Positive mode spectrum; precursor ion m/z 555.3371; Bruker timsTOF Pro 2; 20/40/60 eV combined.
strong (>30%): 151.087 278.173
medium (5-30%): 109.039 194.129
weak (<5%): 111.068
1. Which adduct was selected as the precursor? [2M+H]+
2. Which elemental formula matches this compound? C12H19N7O
3. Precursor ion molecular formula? C24H39N14O2+
4. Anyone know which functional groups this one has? amide, pyrazole
5. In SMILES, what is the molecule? C(C)(C)n1nc(C(=O)NC(C)c2nnnn2C)cc1C
